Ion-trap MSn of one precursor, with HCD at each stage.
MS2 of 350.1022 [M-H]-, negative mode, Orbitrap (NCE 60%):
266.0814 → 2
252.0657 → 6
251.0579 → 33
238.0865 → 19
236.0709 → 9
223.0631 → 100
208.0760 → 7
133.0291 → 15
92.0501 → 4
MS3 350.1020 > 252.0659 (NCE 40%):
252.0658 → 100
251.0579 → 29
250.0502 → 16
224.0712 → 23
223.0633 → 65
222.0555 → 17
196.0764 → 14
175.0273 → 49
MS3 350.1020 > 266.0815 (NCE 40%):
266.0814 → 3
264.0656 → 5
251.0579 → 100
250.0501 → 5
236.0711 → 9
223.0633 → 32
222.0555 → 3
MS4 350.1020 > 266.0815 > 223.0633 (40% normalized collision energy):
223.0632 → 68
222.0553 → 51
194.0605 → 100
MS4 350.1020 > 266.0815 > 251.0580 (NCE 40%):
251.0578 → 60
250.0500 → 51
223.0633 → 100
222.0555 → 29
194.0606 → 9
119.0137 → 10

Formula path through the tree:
C20H16NO5- -(C5H6O2)-> C15H10NO3-
C20H16NO5- -(C4H4O2)-> C16H12NO3- -(C2H3O)-> C14H9NO2-
C20H16NO5- -(C4H4O2)-> C16H12NO3- -(CH3)-> C15H9NO3-
- What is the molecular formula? C20H17NO5
- Structure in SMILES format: C#CCOc1ccc(C=CC(=O)Nc2ccccc2C(=O)O)cc1OC
